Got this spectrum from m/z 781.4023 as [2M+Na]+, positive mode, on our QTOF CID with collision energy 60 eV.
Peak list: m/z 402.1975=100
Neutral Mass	379.2071
Formula	C20H27F2N3O2
Precursor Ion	C40H54F4N6NaO4+
